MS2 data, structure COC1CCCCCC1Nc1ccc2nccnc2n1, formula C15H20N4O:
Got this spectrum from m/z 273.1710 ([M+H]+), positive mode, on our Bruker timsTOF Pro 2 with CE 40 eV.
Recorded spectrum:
m/z 93.0710 | 81; 95.0867 | 427; 130.0407 | 157; 145.0643 | 116; 147.0675 | 1000; 158.0723 | 105; 241.1455 | 467
